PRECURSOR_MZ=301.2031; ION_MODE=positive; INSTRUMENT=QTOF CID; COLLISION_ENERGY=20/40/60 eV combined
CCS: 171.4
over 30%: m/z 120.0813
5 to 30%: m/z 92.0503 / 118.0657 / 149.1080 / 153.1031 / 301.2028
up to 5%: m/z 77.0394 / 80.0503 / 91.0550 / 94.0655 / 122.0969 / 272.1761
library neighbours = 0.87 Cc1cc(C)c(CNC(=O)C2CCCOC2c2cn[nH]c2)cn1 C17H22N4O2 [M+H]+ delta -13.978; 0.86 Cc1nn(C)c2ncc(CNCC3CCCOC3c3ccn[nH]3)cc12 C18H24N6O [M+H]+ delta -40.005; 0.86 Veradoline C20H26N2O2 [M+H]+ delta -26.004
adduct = [M+H]+
neutral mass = 300.1950
formula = C17H24N4O
smiles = Cc1ccncc1C(C)NCC1CCCOC1c1cn[nH]c1
